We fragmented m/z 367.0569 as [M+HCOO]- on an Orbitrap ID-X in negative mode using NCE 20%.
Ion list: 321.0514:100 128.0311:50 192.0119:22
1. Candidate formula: C15H12F2N2O2S
2. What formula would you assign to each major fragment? 321.0514 C15H11F2N2O2S-, 128.0311 C6H4F2N-
3. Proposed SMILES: Fc1cc(F)cc(NC(=S)NCc2ccc3c(c2)OCO3)c1
